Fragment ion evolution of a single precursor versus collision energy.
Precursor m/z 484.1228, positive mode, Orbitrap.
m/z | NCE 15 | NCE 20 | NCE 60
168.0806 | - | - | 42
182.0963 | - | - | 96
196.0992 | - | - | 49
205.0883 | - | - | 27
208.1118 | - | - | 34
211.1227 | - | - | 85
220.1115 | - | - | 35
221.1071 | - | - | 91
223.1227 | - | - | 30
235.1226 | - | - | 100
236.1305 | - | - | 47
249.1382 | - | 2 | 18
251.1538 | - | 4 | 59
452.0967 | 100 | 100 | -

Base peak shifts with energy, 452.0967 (C23H23BrN3O2+) first, then 235.1226 (C16H15N2+) at the top of the ramp.
1. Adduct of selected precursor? [M+H]+
2. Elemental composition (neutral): C24H26BrN3O3
3. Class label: Organoheterocyclic compounds > Quinolines and derivatives > Indoloquinolines
4. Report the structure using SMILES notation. COC12CC(COC(=O)c3cncc(Br)c3)CN(C)C1Cc1cn(C)c3cccc2c13
5. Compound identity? nicergoline
